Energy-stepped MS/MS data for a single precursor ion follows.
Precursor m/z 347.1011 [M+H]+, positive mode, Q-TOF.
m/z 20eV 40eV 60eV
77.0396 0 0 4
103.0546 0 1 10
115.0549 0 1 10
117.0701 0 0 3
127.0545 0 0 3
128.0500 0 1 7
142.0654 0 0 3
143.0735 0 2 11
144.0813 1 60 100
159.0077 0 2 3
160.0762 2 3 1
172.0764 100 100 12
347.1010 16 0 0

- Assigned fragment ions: 144.0813 C10H10N+
- Based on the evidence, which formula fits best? C18H13F3N2O2
- In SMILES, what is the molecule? Cn1c(=O)c(CNC(=O)c2ccc(F)c(F)c2F)cc2ccccc21
